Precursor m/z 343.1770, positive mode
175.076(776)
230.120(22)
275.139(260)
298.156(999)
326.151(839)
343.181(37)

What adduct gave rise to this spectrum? [M+H]+. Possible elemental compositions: C11H22N10OS (-0.4 ppm), C10H24ClFN8O2 (+0.7 ppm), C18H22N4O3 (+1.6 ppm), C14H18N10O (+9.4 ppm), C10H23FN6O6 (+10.0 ppm); 49 CHNOPSFCl formulas within 10 ppm. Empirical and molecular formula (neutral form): C18H22N4O3. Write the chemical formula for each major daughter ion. 326.151 C18H20N3O3+, 275.139 C15H19N2O3+. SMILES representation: COc1ccc(CNC(=O)CNC(=O)C2CCc3[nH]ncc3C2)cc1. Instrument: Bruker timsTOF Pro 2. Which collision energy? 20 eV. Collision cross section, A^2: 182.3.
